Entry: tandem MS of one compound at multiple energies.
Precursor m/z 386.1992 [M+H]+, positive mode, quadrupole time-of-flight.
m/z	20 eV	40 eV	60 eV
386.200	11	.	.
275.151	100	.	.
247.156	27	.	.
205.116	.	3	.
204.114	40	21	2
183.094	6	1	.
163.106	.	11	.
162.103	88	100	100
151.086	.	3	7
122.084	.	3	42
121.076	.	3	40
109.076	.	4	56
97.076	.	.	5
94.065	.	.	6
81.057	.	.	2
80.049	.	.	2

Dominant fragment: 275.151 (C14H19N4O2+) at low energy, 162.103 (C9H12N3+) at high energy.
Fragments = 275.151 C14H19N4O2+, 204.114 C11H14N3O+, 162.103 C9H12N3+, 121.076 C7H9N2+, 109.076 C6H9N2+
Formula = C20H24FN5O2
Smiles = Cc1nn(CCC#N)c(C)c1CCC(=O)N(C)CC(=O)Nc1cccc(F)c1
